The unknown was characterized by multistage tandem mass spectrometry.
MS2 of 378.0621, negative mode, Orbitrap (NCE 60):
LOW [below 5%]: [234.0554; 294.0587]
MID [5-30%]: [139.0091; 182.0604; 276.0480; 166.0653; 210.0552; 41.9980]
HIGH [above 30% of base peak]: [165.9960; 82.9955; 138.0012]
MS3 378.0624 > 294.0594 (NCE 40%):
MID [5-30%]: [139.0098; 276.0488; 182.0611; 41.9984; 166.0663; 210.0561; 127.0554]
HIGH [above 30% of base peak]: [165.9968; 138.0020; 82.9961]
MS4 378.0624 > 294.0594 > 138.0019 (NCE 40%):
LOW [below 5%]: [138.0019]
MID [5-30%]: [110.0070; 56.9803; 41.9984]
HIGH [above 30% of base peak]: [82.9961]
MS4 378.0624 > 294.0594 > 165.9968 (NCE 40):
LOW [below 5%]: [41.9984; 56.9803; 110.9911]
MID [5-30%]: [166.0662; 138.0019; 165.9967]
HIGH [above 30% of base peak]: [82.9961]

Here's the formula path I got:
C21H16NO2S2- -(C4H4S)-> C17H12NO2S- -(C11H8O)-> C6H4NOS-
C21H16NO2S2- -(C4H4S)-> C17H12NO2S- -(C10H8)-> C7H4NO2S-
What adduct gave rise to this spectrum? [M-H]-
Give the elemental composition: C21H17NO2S2
Compound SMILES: O=C(NCC(O)(c1ccsc1)c1cccs1)c1cccc2ccccc12
